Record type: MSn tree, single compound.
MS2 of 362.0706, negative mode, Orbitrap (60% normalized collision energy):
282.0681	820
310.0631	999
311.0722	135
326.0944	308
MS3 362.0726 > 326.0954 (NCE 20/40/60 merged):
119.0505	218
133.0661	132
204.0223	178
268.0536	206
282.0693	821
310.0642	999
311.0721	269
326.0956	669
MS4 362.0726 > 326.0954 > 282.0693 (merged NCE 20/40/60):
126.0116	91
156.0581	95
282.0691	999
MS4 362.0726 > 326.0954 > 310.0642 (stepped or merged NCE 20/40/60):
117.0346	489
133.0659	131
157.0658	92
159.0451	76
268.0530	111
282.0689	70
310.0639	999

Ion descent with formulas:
C19H18Cl2NO2- -(ClH)-> C19H17ClNO2- -(C2H4O)-> C17H13ClNO-
C19H18Cl2NO2- -(ClH)-> C19H17ClNO2- -(CH4)-> C18H13ClNO2-
- Adduct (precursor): [M+Cl]-
- Formula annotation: C19H18ClNO2
- Predicted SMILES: COc1ccc(C2CC(=O)C=C(Nc3ccc(Cl)cc3)C2)cc1
